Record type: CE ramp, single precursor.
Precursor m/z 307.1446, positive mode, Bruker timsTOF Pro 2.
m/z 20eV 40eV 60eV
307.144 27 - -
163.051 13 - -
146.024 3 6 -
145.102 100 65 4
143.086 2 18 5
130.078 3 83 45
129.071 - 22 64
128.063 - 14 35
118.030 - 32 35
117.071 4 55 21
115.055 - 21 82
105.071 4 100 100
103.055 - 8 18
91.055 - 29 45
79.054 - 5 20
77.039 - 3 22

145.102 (C11H13+) dominates at low energy and 105.071 (C8H9+) at high energy.
ADDUCT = [M+H]+
FRAGMENTS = 163.051 C8H7N2O2+, 145.102 C11H13+, 143.086 C11H11+, 130.078 C10H10+, 129.071 C10H9+, 128.063 C10H8+, 118.030 C7H4NO+, 117.071 C9H9+
FORMULA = C19H18N2O2
SMILES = c1cccc(C)c1C1CC(NC(=O)c2nccc3occc23)C1
